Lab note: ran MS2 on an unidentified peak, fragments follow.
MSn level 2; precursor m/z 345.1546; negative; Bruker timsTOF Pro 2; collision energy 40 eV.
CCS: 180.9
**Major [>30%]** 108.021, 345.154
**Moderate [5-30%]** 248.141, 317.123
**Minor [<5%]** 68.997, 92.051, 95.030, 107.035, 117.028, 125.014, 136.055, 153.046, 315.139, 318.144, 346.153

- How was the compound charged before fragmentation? [M-H]-
- State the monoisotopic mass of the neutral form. 346.1617
- Parent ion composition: C15H20F3N4O2-
- Fragment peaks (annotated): 317.123 C13H16F3N4O2-; 248.141 C13H18N3O2-; 108.021 C4H2N3O-
- Note: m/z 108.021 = C4H2N3O-
- Can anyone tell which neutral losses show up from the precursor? C2H4 (ethylene) to 317.123
- Which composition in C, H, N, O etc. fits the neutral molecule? C15H21F3N4O2
- Unsaturation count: 6
- Substructures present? amide, tertiary amine, morpholine, pyrazole, trifluoromethyl
- Annotated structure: O=C(Nc1cnn(CC(F)(F)F)c1)C1COCCN1CC1CCC1
